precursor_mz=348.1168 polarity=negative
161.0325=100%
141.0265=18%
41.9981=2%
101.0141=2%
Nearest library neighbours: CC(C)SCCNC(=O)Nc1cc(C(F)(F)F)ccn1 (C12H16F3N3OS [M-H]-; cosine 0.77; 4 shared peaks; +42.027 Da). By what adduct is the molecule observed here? [M+HCOO]-. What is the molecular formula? C13H16F3N3O2. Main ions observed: 161.0325 C6H4F3N2-, 141.0265 C6H3F2N2-. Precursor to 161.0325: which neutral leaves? C8H13NO4. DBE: 6. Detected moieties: alcohol, urea, pyridine, trifluoromethyl. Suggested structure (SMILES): c1(NC(=O)NC2(CO)CCCC2)ccc(C(F)(F)F)nc1. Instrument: Orbitrap ID-X. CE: NCE 60.
